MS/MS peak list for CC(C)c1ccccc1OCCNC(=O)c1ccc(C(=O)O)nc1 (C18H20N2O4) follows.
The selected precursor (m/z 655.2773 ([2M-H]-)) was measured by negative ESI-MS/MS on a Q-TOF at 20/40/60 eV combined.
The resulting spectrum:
327.1361 100
283.1459 13
191.0464 19
147.0566 3
135.0814 48
